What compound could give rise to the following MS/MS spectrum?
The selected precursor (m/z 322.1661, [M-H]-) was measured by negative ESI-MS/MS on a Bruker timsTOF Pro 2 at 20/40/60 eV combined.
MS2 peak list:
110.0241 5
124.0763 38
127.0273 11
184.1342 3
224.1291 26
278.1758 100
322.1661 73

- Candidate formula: C17H25NO5
- Compound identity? 2-methyl-5-({N-methyl-2-[(3-methylcyclohexyl)oxy]acetamido}methyl)furan-3-carboxylic acid
- What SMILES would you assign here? Cc1oc(CN(C)C(=O)COC2CCCC(C)C2)cc1C(=O)O
